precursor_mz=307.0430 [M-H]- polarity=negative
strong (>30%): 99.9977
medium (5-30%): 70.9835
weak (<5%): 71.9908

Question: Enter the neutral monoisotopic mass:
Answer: 308.0499
Question: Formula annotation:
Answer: C13H13ClN4OS
Question: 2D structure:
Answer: O=C(Nc1cnns1)NC1(c2ccc(Cl)cc2)CCC1
Question: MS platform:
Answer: Bruker timsTOF Pro 2
Question: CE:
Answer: 20 eV
Question: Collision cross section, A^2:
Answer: 170.7
